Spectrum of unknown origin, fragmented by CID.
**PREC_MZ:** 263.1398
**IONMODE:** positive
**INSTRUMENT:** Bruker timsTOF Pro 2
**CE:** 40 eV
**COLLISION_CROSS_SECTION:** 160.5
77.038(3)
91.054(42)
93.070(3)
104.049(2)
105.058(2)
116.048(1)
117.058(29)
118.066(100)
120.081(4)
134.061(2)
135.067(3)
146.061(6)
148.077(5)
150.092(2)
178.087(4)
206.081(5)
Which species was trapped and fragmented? [M+H]+. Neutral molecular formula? C14H18N2O3. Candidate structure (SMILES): C1(NC(=O)c2ccc(C)c(NCC(=O)OC)c2)CC1. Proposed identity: methyl 2-{[5-(cyclopropylcarbamoyl)-2-methylphenyl]amino}acetate.
